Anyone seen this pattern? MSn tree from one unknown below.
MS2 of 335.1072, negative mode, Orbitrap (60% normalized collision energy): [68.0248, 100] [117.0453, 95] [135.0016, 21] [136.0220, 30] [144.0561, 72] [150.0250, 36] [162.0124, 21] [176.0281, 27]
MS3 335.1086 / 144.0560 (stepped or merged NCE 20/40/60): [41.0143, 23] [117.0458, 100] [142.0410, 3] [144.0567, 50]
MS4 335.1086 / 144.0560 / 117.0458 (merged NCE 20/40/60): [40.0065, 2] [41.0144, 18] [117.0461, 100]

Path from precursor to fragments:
C17H15N6S-, minus C9H9N3S gives C8H6N3-, minus CHN gives C7H5N2-
Question: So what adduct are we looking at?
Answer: [M-H]-
Question: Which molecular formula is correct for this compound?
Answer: C17H16N6S
Question: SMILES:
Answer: c1nc(NCc2ccc(-n3cncn3)cc2)c2cc(CC)sc2n1
